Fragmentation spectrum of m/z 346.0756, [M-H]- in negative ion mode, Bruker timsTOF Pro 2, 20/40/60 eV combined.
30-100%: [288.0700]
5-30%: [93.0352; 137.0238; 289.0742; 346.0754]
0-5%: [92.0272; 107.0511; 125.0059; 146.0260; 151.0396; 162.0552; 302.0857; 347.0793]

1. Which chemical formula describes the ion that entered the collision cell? C17H16NO5S-
2. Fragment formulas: 288.0700 C15H14NO3S-; 93.0352 C6H5O-; 92.0272 C6H4O-
3. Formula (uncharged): C17H17NO5S
4. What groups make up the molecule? carboxylic acid; amide; benzene ring; morpholine; thiophene
5. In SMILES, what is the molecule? c1ccc(OCC(=O)O)cc1C(=O)N1CCOC(c2ccsc2)C1
